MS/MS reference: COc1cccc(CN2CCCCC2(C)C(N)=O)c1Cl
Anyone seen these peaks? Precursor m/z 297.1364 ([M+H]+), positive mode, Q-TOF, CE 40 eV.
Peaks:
High: 155.0263
Mid: 105.0339 125.0156 252.1155
Low: 91.0547 98.0969
Ion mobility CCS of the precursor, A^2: 166.0
